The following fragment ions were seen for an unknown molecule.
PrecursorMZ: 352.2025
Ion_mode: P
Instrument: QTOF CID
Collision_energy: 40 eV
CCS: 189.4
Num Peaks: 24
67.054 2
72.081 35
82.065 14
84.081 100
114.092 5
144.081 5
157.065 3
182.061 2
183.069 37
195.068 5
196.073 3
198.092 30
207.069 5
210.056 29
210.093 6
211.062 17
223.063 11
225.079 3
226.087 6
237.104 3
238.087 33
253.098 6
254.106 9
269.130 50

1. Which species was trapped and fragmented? [M+H]+
2. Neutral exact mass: 351.1947
3. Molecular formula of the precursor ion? C21H26N3O2+
4. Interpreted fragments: 269.130 C16H17N2O2+, 238.087 C15H12NO2+, 211.062 C13H9NO2+, 210.056 C13H8NO2+, 198.092 C13H12NO+, 183.069 C12H9NO+, 84.081 C5H10N+, 72.081 C4H10N+
5. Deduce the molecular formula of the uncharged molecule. C21H25N3O2
6. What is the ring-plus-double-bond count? 11
7. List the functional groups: methoxy, secondary amine, tertiary amine, benzene ring, piperidine
8. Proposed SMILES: COc1ccc2ccccc2c1-c1cc(CN(C)C2CCNCC2)on1
